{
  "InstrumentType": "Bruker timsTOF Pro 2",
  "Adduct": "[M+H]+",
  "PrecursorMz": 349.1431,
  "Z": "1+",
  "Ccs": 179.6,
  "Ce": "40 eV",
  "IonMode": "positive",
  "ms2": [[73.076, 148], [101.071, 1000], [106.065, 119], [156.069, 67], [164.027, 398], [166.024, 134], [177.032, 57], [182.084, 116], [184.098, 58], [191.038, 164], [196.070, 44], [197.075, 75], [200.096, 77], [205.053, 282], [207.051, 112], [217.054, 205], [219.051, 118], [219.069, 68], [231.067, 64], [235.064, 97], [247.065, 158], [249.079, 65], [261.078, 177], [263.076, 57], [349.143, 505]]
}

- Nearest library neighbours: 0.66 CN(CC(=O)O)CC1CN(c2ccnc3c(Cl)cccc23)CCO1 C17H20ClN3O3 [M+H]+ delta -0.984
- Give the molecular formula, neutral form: C17H21ClN4O2
- SMILES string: CN(CC(N)=O)CC1CN(c2ccnc3cc(Cl)ccc23)CCO1
